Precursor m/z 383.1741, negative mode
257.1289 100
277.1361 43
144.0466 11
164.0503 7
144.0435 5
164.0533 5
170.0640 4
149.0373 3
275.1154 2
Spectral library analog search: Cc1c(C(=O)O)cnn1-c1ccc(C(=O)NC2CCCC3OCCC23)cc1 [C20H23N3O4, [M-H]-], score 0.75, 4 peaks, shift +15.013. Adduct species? [M+HCOO]-. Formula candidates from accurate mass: C16H23FN4O3 (+1.4 ppm), C16H31FO2S2 (+2.8 ppm), C17H32Cl2O2 (-6.0 ppm), C19H30OS2 (+6.2 ppm), C14H22F4N4O (+8.6 ppm); 36 CHNOPSFCl formulas within 10 ppm. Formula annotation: C16H23FN4O3. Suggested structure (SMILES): NC(=O)NC(CC(=O)NCCN1CCOCC1)c1ccccc1F. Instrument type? Bruker timsTOF Pro 2. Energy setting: 40 eV. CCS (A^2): 188.5.
